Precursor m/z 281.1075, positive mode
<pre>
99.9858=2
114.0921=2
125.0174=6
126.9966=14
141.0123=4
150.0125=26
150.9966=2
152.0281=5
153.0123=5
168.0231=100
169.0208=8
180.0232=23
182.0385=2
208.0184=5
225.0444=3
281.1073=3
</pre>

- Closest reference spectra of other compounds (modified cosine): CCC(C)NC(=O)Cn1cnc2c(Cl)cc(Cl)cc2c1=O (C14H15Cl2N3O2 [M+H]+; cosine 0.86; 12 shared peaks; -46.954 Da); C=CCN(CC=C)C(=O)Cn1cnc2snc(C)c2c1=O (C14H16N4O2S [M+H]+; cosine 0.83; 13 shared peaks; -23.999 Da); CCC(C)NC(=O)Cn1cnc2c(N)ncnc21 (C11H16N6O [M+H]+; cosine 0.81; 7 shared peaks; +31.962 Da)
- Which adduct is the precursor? [M+H]+
- Molecular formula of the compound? C12H16N4O2S
- Structural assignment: CCC(C)NC(=O)Cn1cnc2snc(C)c2c1=O
- MS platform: Bruker timsTOF Pro 2
- Collision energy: 40 eV
- Collision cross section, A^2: 168.9
